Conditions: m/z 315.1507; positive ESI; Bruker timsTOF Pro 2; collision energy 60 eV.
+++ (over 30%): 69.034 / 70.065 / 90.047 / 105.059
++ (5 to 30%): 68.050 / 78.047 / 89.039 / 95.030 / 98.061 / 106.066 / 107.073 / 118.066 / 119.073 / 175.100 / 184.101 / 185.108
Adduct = [M+H]+
Precursor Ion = C18H20FN2O2+
Formula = C18H19FN2O2
Rdbe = 10
Smiles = O=C(Nc1cccc(COc2cccc(F)c2)c1)C1CCNC1
